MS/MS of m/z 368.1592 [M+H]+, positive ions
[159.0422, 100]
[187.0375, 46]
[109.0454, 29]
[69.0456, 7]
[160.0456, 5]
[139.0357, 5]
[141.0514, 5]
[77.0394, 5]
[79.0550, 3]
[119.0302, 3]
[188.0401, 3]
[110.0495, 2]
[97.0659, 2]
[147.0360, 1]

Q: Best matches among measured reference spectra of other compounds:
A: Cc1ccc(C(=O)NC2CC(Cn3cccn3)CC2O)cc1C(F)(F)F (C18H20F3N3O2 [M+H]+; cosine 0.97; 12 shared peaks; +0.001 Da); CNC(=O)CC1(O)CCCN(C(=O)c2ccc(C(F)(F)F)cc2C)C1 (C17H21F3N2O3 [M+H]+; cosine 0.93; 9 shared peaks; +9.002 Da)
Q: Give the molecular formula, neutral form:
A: C18H20F3N3O2
Q: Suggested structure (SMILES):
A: Cc1cc(C(F)(F)F)ccc1C(=O)NC1CC(Cn2ccnc2)CC1O
Q: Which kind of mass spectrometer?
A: Bruker timsTOF Pro 2
Q: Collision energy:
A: 60 eV
Q: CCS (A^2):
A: 193.3
